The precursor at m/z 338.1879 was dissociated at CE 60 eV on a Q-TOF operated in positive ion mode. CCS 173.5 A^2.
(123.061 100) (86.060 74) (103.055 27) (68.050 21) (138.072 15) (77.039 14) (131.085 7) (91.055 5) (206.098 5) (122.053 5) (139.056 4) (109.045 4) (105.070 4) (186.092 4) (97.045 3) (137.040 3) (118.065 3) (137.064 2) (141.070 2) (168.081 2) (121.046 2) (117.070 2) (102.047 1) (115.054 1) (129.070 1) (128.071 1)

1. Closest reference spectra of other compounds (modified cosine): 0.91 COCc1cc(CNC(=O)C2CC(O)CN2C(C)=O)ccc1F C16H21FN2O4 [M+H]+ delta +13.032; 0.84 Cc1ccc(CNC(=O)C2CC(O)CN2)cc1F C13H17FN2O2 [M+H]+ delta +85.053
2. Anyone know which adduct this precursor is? [M+H]+
3. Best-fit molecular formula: C17H24FN3O3
4. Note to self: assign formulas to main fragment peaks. 138.072 C8H9FN+, 123.061 C8H8F+, 103.055 C8H7+, 86.060 C4H8NO+, 68.050 C4H6N+
5. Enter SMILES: CC(=O)N1CC(O)CC1C(=O)NCc1ccc(F)c(CN(C)C)c1
6. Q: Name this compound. (2R,4R)-1-acetyl-N-({3-[(dimethylamino)methyl]-4-fluorophenyl}methyl)-4-hydroxypyrrolidine-2-carboxamide
